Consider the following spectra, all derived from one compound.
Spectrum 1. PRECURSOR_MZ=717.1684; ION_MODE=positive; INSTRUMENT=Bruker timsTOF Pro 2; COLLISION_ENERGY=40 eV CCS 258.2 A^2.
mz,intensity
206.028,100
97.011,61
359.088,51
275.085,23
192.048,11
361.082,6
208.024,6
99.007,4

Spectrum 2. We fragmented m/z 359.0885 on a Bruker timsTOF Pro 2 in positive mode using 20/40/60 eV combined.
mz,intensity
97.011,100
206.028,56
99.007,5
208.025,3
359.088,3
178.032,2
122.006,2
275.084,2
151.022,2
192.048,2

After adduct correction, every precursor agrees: 358.0806 from 717.1684 as [2M+H]+, 358.0812 from 359.0885 as [M+H]+.
1. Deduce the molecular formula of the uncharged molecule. C18H18N2O2S2
2. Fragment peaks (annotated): from the [M+H]+ precursor, 206.028 C10H8NO2S+; 97.011 C5H5S+
3. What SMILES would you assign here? C=CCN(Cc1cccs1)C(=O)c1ccc2c(c1)NC(=O)CCS2
